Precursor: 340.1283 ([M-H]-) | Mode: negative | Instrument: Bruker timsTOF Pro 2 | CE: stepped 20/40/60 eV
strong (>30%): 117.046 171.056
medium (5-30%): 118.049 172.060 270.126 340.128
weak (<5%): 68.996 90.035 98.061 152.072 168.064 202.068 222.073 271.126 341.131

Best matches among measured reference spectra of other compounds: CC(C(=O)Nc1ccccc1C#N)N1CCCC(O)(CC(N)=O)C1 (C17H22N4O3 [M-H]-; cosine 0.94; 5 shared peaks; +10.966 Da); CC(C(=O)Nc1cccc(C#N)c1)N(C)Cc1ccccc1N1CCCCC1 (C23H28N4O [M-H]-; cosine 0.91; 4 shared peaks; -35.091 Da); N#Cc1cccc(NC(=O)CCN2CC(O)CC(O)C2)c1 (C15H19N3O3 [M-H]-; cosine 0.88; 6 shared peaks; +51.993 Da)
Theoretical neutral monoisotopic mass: 341.1351
What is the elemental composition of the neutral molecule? C16H18F3N3O2
Major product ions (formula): 270.126 C15H16N3O2-; 171.056 C10H7N2O-; 117.046 C7H5N2-
SMILES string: N#Cc1ccc(NC(=O)CCN2CCCC2C(O)C(F)(F)F)cc1
